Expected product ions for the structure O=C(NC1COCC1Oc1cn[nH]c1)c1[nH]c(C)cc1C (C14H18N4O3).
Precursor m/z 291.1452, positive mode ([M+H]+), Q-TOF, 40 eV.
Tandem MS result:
strong (>30%): 122.061 [C7H8NO+]
medium (5-30%): 94.066 [C6H8N+] 191.119 [C11H15N2O+]
weak (<5%): 96.081 [C6H10N+]
Ion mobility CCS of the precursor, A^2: 162.8
